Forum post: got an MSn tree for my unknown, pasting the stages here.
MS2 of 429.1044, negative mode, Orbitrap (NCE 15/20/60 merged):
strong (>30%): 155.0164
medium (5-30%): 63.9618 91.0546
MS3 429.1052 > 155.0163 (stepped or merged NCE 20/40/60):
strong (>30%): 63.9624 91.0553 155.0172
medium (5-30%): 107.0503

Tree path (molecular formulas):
C22H22ClN2O3S- -(C15H15ClN2O)-> C7H7O2S-
1. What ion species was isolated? [M+Cl]-
2. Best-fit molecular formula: C22H22N2O3S
3. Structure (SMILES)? Cc1ccc(COc2cccc(C=NNS(=O)(=O)c3ccc(C)cc3)c2)cc1
4. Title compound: 4-methyl-N'-{3-[(4-methylbenzyl)oxy]benzylidene}benzenesulfonohydrazide
